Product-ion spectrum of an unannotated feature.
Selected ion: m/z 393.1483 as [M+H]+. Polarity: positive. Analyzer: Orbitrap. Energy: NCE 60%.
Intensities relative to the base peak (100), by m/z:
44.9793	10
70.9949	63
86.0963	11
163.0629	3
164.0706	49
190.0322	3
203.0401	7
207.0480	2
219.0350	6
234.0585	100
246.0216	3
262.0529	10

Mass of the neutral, [M+H]+ basis: 393.1483 - 1.0073 = 392.1410 Da
70 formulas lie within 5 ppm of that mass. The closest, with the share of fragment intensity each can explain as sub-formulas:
C11H26ClFN6O4S +0.4 ppm, 71%
C10H26FN6O5PS +0.8 ppm, 73%
C19H24N2O5S +1.1 ppm, 100%
Preferred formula C19H24N2O5S -- +1.1 ppm, RDBE 9, strongest fragment support.
Identify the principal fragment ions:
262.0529 C13H12NO3S+, loss of C6H13NO2
234.0585 C12H12NO2S+, loss of C7H13NO3
219.0350 C11H9NO2S+, loss of C8H16NO3
203.0401 C11H9NOS+, loss of C8H16NO4
190.0322 C10H8NOS+, loss of C9H17NO4
86.0963 C5H12N+, loss of C14H13NO5S; leucine/isoleucine immonium
The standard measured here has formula C19H24N2O5S and structure COc1cccc(-c2nc(CC(=O)NC(CC(C)C)C(=O)O)cs2)c1OC.
